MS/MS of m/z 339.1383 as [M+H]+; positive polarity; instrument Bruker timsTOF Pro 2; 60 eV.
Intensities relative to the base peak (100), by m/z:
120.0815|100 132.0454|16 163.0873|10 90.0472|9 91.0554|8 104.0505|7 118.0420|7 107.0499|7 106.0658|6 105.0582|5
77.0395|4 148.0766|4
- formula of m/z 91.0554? C7H7+
- Indicative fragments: 91.0554 = benzyl/tropylium; 77.0395 = phenyl
- Deduce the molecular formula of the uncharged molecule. C16H22N2O4S
- What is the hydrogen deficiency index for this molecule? 7
- Give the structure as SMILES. CNC(=O)c1ccc(CNC(=O)C(C)(C)S(=O)(=O)C2CC2)cc1
